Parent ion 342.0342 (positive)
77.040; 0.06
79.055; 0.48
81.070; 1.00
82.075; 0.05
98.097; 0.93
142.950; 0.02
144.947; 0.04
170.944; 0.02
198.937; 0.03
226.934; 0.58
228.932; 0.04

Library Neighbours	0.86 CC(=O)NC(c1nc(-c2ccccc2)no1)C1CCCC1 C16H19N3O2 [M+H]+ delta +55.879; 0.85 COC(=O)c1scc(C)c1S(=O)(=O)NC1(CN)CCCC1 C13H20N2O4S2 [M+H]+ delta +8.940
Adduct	[M+H]+
Formula	C14H16BrNO4
Fragments	226.934 C8H4BrO3+; 98.097 C6H12N+; 81.070 C6H9+
Name	3-bromo-5-({[(1S,2S)-2-hydroxycyclopentyl]methyl}carbamoyl)benzoic acid
Smiles	c1(Br)cc(C(=O)O)cc(C(=O)NCC2CCCC2O)c1
Instrument	Bruker timsTOF Pro 2
Collision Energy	40 eV
Ccs	181.0
